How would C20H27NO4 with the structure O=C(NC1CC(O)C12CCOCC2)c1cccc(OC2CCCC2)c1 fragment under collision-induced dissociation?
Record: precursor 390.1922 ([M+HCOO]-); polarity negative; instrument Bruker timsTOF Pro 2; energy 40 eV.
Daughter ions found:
#Peak m/z | Intensity
204.1023 | 52
215.0949 | 22
230.1184 | 100
270.1504 | 26
296.1655 | 86
300.1601 | 52
326.1751 | 99
344.1869 | 82
